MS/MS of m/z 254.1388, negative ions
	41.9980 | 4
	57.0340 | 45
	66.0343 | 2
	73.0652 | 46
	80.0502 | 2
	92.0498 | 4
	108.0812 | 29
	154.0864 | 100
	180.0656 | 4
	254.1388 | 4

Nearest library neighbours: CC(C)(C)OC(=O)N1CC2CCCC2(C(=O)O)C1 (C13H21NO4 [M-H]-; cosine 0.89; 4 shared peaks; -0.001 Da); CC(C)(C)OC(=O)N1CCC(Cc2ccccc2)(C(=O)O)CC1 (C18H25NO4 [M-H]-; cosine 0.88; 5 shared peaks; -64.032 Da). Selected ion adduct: [M-H]-. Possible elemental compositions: C7H22N5O3P (+0.2 ppm), C8H22ClN5O2 (-0.5 ppm), C14H22FNS (+1.5 ppm), C13H21NO4 (-3.8 ppm); 5 CHNOPSFCl formulas within 5 ppm. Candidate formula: C13H21NO4. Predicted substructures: carboxylic acid; carbamate; piperidine; pyrrolidine. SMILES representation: C(=O)(O)C1C2C(CN1C(=O)OC(C)(C)C)C2(C)C. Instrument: Orbitrap ID-X. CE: 45% (normalized).
